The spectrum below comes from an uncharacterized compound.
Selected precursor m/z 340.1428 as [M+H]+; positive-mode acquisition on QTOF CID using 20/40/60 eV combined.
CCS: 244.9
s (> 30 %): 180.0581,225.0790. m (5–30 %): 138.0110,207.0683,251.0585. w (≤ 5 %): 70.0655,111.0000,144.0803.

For [M+H]+ the neutral molecule weighs 340.1428 - 1.0073 = 339.1355.
Taking C16H22ClN3O3 from the 49 candidates at 10 ppm (+1.6 ppm error, RDBE 7).
Subformula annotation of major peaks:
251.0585 C12H12ClN2O2+, loss of C4H11NO
225.0790 C11H14ClN2O+, loss of C5H9NO2
207.0683 C11H12ClN2+, loss of C5H11NO3
180.0581 C10H11ClN+, loss of C6H12N2O3
138.0110 C7H5ClN+, loss of C9H18N2O3
Fragment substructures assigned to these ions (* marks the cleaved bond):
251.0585 *C(=O)NC1CCCN(c2ccccc2Cl)C1=O
225.0790 *NC1CCCN(c2ccccc2Cl)C1=O
138.0110 *CN(*)c1ccccc1Cl
So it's CCC(CO)NC(=O)NC1CCCN(c2ccccc2Cl)C1=O, which fits C16H22ClN3O3.
